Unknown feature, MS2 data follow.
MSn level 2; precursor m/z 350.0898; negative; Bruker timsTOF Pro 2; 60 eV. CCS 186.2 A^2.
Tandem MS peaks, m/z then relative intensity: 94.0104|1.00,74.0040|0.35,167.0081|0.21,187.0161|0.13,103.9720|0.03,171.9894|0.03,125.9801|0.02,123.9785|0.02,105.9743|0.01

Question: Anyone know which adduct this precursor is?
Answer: [M-H]-
Question: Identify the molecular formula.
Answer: C15H15F2N5OS
Question: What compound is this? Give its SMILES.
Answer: Cn1nc(C(F)F)c2cc(C(=O)NC3CCc4[nH]ncc4C3)sc21
